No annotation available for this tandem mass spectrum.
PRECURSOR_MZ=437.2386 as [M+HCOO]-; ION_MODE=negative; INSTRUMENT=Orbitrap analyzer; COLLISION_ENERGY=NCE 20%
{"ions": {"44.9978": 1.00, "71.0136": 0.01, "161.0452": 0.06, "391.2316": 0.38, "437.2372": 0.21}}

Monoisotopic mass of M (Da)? 392.2410. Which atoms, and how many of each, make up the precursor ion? C20H37O10-. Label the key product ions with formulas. 391.2316 C19H35O8-, 161.0452 C6H9O5-, 44.9978 CHO2-. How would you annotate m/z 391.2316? C19H35O8-. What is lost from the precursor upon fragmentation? CH2O2 (formic acid from the adduct) to 391.2316. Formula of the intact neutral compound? C19H36O8. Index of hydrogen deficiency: 2. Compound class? Lipids and lipid-like molecules > Prenol lipids > Terpene glycosides. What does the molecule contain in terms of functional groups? alcohol; glycoside. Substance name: (5-Hydroxy-2-(3-hydroxybutyl)-3,3-dimethylcyclohexyl)methyl beta-D-glucopyranoside. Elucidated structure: CC(O)CCC1C(COC2OC(CO)C(O)C(O)C2O)CC(O)CC1(C)C.
